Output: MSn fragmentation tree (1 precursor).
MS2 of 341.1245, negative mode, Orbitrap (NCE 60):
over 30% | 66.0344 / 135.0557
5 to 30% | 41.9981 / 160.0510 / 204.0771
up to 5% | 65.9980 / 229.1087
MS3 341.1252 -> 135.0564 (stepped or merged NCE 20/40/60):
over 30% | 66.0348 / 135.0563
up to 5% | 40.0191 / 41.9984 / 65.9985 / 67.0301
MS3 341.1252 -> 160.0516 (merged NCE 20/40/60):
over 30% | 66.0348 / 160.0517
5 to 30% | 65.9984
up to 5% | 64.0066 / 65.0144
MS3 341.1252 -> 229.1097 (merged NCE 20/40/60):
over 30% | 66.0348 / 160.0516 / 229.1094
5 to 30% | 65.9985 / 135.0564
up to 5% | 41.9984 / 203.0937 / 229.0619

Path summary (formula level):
C17H17N4O4- -(C10H10N2O3)-> C7H7N2O-
C17H17N4O4- -(C9H11NO3)-> C8H6N3O-
C17H17N4O4- -(C5H4O3)-> C12H13N4O-
Adduct: [M-H]-
Formula: C17H18N4O4
Smiles: C(=O)(c1ccoc1)N1CCN(C(=O)c2cc(=O)[nH]c(C3CC3)n2)CC1
